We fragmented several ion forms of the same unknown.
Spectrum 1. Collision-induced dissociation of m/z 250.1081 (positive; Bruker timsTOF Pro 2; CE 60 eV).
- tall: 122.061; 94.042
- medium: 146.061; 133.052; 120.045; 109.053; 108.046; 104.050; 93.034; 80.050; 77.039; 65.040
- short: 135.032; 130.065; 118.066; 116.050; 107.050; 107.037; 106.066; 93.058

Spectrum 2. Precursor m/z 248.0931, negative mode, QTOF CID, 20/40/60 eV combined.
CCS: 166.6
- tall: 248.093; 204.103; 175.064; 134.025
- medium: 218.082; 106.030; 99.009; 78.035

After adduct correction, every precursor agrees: 249.1008 from 250.1081 as [M+H]+; 249.1004 from 248.0931 as [M-H]-.
formula: C13H15NO4
fragments: from the [M-H]- precursor, 204.103 C12H14NO2-, 175.064 C10H9NO2-, 134.025 C7H4NO2-, 106.030 C6H4NO-, 99.009 C4H3O3-
smiles: O(CC)c1ccc(N2CC(C(=O)O)CC2=O)cc1
